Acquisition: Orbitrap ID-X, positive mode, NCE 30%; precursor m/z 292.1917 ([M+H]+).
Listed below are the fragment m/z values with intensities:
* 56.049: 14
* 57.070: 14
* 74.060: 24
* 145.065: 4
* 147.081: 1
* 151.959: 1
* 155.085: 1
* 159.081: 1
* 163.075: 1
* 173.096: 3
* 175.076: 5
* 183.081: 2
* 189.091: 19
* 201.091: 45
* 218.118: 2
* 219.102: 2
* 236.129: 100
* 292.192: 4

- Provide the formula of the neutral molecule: C17H25NO3
- Structure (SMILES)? CC(C)(C)NCC(O)COc1cccc2c1CCCC2=O
- Which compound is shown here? Levobunolol
